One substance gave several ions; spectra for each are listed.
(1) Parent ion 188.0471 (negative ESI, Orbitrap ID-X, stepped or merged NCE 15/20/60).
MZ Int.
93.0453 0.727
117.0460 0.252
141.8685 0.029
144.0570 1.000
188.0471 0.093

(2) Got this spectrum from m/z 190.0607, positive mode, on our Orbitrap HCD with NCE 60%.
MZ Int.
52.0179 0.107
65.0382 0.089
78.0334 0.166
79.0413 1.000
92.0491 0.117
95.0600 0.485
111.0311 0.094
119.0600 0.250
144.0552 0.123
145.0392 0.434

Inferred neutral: 189.0544 from 188.0471 as [M-H]-, 189.0534 from 190.0607 as [M+H]+
Molecular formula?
C9H7N3O2
Fragment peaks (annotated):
from the [M+H]+ precursor, 144.0552 C8H6N3+; 79.0413 C5H5N+; 78.0334 C5H4N+; 52.0179 C3H2N+
Top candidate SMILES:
O=C(O)c1cnn(-c2ccncc2)c1
